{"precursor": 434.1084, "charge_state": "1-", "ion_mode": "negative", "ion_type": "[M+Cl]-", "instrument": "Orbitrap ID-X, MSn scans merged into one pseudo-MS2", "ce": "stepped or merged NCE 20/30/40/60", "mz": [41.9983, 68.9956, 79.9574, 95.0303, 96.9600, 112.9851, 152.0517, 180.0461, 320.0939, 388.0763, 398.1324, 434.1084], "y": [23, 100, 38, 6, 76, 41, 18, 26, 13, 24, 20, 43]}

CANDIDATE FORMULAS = C9H19F6N9S (+0.4 ppm), C25H22NO2P (+0.5 ppm), C11H25F4N5O2S2 (+1.0 ppm), C21H19F2N3O3 (-1.1 ppm), C19H18F5N3O (+5.0 ppm); 67 CHNOPSFCl formulas within 5 ppm
FORMULA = C21H19F2N3O3
RDBE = 13
GROUPS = alcohol, urea, benzene ring, pyridine, aryl fluoride
SMILES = O=C(NCc1ccc(Oc2cccnc2)c(F)c1)NCC(O)c1ccc(F)cc1
